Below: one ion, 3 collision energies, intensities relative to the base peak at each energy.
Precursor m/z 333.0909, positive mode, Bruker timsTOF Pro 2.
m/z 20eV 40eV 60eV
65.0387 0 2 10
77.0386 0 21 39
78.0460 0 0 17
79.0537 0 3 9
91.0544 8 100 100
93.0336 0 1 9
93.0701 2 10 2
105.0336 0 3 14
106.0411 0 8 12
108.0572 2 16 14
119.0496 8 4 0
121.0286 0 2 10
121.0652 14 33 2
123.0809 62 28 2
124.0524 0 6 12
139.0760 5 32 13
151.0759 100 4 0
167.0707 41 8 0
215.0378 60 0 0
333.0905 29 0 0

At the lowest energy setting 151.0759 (C9H11O2+) is the base peak; at the highest, 91.0544 (C7H7+) is.
{"adduct": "[M+H]+", "formula": "C16H16N2O4S", "smiles": "COc1cc(S(=O)(=O)n2cnc3ccccc32)c(OC)cc1C"}
